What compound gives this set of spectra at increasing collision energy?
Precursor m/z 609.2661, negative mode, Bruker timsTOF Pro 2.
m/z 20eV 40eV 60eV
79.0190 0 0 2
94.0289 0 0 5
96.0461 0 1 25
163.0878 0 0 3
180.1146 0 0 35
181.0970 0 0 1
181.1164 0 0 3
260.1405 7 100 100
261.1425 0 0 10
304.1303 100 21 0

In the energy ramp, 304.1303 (C15H18N3O4-) starts as the base peak and 260.1405 (C14H18N3O2-) ends as it.
By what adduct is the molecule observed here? [2M-H]-
Annotate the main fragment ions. 304.1303 C15H18N3O4-, 260.1405 C14H18N3O2-, 180.1146 C9H14N3O-, 96.0461 C5H6NO-
Which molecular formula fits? C15H19N3O4
2D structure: Cc1nn(C)c(C)c1C(C)C(=O)NCc1ccc(C(=O)O)o1
